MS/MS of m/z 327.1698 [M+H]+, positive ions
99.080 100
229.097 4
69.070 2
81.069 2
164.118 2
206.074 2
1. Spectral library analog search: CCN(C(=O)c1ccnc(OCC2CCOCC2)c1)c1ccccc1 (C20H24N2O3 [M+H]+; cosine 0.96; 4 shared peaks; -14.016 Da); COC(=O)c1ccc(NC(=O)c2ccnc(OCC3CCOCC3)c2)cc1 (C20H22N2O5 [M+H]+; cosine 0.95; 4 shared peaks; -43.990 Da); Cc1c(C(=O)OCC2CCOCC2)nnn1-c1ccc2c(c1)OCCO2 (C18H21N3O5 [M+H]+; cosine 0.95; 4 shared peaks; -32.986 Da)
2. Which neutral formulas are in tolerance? C16H26ClF3O (+0.3 ppm), C14H23ClN6O (+1.0 ppm), C19H22N2O3 (-1.6 ppm), C12H19FN8O2 (+3.1 ppm), C12H22N8OS (-3.7 ppm); 19 CHNOPSFCl formulas within 5 ppm
3. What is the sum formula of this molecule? C19H22N2O3
4. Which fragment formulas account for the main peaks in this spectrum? 229.097 C13H13N2O2+, 99.080 C6H11O+
5. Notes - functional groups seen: amide, benzene ring, pyridine
6. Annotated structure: CN(C(=O)c1ccc(OCC2CCOCC2)nc1)c1ccccc1
7. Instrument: Orbitrap ID-X
8. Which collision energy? NCE 20
